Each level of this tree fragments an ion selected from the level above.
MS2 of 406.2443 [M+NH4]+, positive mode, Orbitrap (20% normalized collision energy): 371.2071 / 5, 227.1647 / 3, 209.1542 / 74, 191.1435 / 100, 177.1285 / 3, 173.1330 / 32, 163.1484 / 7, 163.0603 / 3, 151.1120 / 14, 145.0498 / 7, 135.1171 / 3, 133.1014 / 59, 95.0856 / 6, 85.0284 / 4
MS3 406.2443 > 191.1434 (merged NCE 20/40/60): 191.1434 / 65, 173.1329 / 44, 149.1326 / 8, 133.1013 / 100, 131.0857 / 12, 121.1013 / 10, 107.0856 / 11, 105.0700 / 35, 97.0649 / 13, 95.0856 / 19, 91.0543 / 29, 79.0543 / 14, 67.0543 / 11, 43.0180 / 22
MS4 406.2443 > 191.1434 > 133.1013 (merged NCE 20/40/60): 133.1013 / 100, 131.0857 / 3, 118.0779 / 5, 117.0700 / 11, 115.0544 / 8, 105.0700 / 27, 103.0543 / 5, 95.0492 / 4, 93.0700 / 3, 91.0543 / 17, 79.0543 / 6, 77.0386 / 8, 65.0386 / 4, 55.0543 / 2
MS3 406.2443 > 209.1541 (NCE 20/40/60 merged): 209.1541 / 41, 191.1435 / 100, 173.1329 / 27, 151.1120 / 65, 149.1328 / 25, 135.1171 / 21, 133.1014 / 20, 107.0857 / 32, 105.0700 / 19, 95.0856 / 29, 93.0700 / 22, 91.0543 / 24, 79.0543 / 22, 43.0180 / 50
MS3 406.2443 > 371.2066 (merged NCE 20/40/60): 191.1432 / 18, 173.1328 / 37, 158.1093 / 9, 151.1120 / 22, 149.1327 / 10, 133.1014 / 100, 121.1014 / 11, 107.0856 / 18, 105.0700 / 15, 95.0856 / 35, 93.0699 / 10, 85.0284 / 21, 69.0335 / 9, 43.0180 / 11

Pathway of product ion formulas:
C19H36NO8+ -(C6H17NO7)-> C13H19O+ -(C3H6O)-> C10H13+
C19H36NO8+ -(C6H15NO6)-> C13H21O2+
C19H36NO8+ -(H5NO)-> C19H31O7+
What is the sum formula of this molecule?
C19H32O8
Structural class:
Lipids and lipid-like molecules > Prenol lipids > Terpene glycosides
Which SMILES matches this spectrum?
CC(=O)CCC1=C(C)C(OC2OC(CO)C(O)C(O)C2O)C(O)CC1(C)C
